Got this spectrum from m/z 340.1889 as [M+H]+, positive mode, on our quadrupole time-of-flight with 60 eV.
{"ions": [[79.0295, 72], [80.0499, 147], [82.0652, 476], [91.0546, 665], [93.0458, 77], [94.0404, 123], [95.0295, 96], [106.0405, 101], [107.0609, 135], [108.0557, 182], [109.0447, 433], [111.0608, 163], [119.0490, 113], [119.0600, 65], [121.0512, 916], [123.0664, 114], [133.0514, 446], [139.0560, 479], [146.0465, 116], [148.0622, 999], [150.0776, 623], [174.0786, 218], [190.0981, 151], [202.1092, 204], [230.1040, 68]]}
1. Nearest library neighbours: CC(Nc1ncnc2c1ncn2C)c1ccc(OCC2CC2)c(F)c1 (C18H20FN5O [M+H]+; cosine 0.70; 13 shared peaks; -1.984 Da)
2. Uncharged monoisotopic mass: 339.1808
3. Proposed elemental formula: C17H21N7O
4. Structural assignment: c1cc2nncn2nc1N1CCC(c2nc(C3CCCC3)no2)CC1
